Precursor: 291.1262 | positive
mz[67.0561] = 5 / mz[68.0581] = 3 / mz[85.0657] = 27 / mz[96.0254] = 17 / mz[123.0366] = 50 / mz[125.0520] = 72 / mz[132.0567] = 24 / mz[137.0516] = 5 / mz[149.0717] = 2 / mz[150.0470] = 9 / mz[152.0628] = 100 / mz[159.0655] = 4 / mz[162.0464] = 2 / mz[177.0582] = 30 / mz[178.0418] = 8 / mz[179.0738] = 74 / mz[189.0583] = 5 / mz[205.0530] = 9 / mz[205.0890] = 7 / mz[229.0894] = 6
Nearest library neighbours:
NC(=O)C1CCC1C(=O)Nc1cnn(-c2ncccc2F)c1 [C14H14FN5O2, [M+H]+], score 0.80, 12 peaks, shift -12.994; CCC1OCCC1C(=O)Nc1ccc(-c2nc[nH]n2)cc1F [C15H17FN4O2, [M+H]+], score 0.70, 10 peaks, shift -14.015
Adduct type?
[M+H]+
Neutral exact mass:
290.1179
What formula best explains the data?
C14H15FN4O2
Note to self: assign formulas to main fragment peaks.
179.0738 C8H8FN4+, 177.0582 C8H6FN4+, 85.0657 C5H9O+
Inferred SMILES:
O=C(Nc1cnn(-c2ncccc2F)c1)C1CCOCC1
Which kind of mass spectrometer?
Bruker timsTOF Pro 2
CE:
40 eV
Collision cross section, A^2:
169.5
